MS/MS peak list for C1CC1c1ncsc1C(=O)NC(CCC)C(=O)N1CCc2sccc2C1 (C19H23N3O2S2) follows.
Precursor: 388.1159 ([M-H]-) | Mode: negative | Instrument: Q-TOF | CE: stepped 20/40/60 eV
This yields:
+++ (over 30%): 97.012 [C5H5S-], 124.022 [C6H6NS-], 263.086 [C13H15N2O2S-], 388.117 [C19H22N3O2S2-]
++ (5 to 30%): 96.003 [C5H4S-], 249.070 [C12H13N2O2S-]
+ (up to 5%): 82.996 [C4H3S-], 136.024
CCS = 193.3
